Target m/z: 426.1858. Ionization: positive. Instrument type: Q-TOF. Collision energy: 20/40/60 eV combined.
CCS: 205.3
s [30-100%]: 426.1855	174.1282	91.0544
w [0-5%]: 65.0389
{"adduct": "[M+H]+", "candidate_formulas": "C23H27N3O3S (+2.8 ppm), C20H31N3O3S2 (-5.1 ppm), C28H27NOS (-6.6 ppm), C15H32ClF3N3O3P (-8.6 ppm); 137 CHNOPSFCl formulas within 10 ppm", "formula": "C23H27N3O3S", "fragments": "174.1282 C12H16N+, 91.0544 C7H7+", "rdbe": "12", "smiles": "Cc1nc(-c2ccc(S(=O)(=O)N(C)C3CCN(Cc4ccccc4)CC3)cc2)co1"}
